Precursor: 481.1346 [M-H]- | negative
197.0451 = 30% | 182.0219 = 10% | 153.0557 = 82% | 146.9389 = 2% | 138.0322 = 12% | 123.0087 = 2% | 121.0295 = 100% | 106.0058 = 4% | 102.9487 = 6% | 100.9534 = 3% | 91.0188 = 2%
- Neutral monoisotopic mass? 482.1424
- Which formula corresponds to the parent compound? C22H26O12
- Which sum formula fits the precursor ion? C22H25O12-
- what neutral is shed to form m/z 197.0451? C13H16O7
- Please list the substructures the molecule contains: ester; phenol; alcohol; methoxy; glycoside; benzene ring
- Report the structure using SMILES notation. COc1cc(C(=O)OCc2ccc(OC3OC(CO)C(O)C(O)C3O)c(O)c2)cc(OC)c1O
- Instrument: Orbitrap ID-X
- Which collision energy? NCE 60%
